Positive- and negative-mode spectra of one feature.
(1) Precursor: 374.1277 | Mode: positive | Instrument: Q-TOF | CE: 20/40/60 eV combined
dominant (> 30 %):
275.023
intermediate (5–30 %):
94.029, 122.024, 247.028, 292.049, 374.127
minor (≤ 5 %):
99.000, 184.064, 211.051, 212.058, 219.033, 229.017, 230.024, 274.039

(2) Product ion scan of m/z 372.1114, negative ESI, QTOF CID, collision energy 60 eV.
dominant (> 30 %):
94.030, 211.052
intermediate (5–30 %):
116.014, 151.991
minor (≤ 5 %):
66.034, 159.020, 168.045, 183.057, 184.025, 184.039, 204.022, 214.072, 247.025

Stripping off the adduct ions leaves 373.1204 from 374.1277 as [M+H]+, 373.1187 from 372.1114 as [M-H]-.
Composition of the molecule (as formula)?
C19H20ClN3O3
Which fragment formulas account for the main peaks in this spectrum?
from the [M+H]+ precursor, 292.049 C13H11ClN3O3+; 275.023 C13H8ClN2O3+; 247.028 C12H8ClN2O2+; 122.024 C6H4NO2+; 94.029 C5H4NO+
Tentative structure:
O=C(Nc1ccc(Cl)c(C(=O)NC2CCCCC2)c1)c1cc[nH]c(=O)c1
